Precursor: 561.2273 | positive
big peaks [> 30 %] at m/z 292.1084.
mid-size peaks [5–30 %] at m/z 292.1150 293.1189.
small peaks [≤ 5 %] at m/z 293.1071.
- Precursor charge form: [2M+Na]+
- What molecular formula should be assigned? C12H19N3O2S
- Which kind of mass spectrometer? Bruker timsTOF Pro 2
- Energy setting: 20 eV
- CCS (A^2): 230.3
